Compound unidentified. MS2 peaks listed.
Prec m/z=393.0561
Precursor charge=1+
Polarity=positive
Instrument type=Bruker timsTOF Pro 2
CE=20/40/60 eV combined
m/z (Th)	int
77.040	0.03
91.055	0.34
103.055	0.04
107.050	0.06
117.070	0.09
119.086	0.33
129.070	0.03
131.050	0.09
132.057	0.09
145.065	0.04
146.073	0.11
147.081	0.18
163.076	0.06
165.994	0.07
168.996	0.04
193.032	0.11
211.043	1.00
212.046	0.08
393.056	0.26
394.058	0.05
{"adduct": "[M+H]+", "formula": "C15H15F3N2O3S2", "smiles": "CC1(C)Cc2cccc(S(=O)(=O)NCc3nc(C(F)(F)F)cs3)c2O1", "name": "2,2-dimethyl-N-{[4-(trifluoromethyl)-1,3-thiazol-2-yl]methyl}-2,3-dihydro-1-benzofuran-7-sulfonamide"}
